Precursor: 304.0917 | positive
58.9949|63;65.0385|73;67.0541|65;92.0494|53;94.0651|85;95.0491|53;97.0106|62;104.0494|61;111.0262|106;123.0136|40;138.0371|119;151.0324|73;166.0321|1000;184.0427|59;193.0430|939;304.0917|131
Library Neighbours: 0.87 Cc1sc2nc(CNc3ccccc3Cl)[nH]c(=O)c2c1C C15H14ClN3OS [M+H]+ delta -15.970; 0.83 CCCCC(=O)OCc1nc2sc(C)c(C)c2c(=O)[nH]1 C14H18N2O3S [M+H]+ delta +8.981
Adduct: [M+H]+
Formula: C15H14FN3OS
Precursor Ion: C15H15FN3OS+
Smiles: Cc1sc2nc(CNc3ccc(F)cc3)[nH]c(=O)c2c1C
Instrument: Orbitrap ID-X, MSn scans merged into one pseudo-MS2
Collision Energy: NCE 20/30/40/60 merged
